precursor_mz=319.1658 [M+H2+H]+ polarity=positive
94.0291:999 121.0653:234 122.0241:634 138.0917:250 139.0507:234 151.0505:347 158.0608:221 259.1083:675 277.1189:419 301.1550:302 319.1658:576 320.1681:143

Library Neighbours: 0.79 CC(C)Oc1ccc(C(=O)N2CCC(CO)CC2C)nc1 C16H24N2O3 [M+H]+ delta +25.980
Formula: C17H20N2O4
Fragments: 301.1550 C17H21N2O3+; 259.1083 C14H15N2O3+; 158.0608 C10H8NO+; 122.0241 C6H4NO2+; 94.0291 C5H4NO+
Rdbe: 9
Name: 2-[1-(1-methyl-1H-indol-4-yl)-N-(oxan-4-yl)formamido]acetic acid
Smiles: Cn1ccc2c(C(=O)N(CC(=O)O)C3CCOCC3)cccc21
Instrument: Bruker timsTOF Pro 2
Collision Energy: stepped 20/40/60 eV
Ccs: 169.2
